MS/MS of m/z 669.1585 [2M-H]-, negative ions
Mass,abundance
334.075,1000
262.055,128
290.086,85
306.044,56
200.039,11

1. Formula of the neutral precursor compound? C16H17NO5S
2. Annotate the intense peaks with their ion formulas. 334.075 C16H16NO5S-; 290.086 C15H16NO3S-; 262.055 C13H12NO3S-
3. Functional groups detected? carboxylic acid; sulfonamide; benzene ring
4. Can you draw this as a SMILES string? CCOc1cccc(S(=O)(=O)NCc2cccc(C(=O)O)c2)c1
5. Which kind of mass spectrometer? Bruker timsTOF Pro 2
6. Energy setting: 40 eV
7. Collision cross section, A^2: 237.0
